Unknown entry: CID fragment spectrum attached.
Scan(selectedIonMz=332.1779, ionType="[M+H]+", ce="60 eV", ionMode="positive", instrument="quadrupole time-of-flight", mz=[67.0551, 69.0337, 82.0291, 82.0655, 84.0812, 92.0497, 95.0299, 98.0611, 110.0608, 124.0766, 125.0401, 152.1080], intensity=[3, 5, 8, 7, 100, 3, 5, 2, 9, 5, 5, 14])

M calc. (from [M+H]+): 332.1779 - 1.0073 = 331.1706 Da
Elemental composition C18H22FN3O2 (+3.1 ppm, RDBE 9), picked from 36 formulas within 10 ppm.
Interpretation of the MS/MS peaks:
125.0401 C7H6FO+, loss of C11H17N3O
95.0299 C6H4F+, loss of C12H19N3O2
84.0812 C5H10N+, loss of C13H13FN2O2; tetrahydropyridinium (piperidine type)
82.0655 C5H8N+, loss of C13H15FN2O2
82.0291 C4H4NO+, loss of C14H19FN2O
69.0337 C4H5O+, loss of C14H18FN3O
Substructures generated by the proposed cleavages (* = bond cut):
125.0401 *COc1cccc(F)c1
95.0299 *c1cccc(F)c1
84.0812 *C1CCCN(*)C1
82.0655 *C1CCCN(*)C1
This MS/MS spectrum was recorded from O=C(CCCOc1cccc(F)c1)N1CCCC(n2cccn2)C1, which has the formula C18H22FN3O2.
